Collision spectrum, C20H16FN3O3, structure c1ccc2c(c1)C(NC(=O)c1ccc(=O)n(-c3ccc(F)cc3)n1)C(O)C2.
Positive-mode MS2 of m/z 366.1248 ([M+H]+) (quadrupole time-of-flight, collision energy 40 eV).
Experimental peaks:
[133.065, 100],
[105.070, 22],
[217.041, 20],
[234.068, 17],
[191.062, 10],
[115.054, 9],
[123.036, 8],
[103.055, 5],
[95.029, 5],
[91.054, 4],
[189.047, 4]
CCS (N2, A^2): 190.5
